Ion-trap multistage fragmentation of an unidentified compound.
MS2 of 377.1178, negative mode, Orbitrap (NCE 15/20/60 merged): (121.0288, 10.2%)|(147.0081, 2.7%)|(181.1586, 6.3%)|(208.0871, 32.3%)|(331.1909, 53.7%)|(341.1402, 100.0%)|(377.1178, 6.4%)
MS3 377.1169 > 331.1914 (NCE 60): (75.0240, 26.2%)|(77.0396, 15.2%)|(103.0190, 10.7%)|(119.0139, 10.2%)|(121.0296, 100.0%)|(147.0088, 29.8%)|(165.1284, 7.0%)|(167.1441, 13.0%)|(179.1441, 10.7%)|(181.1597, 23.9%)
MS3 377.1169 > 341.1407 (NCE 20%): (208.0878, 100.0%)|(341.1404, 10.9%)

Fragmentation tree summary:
C21H18ClN4O- -(ClH)-> C21H17N4O-
1. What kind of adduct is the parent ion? [M+Cl]-
2. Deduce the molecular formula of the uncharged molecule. C21H18N4O
3. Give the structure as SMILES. c1cccc(-c2nc3ccccn3c2NC(=O)NCc2ccccc2)c1
4. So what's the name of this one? 1-BENZYL-3-{2-PHENYLIMIDAZO[1,2-A]PYRIDIN-3-YL}UREA
